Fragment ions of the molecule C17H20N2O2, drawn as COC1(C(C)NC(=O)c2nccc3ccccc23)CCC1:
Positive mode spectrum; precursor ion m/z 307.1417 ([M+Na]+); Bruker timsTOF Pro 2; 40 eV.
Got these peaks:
[
80.050,29% C5H6N+
95.050,100% C6H7O+
151.008,3%
182.130,37%
209.067,3% C11H10N2NaO+
]
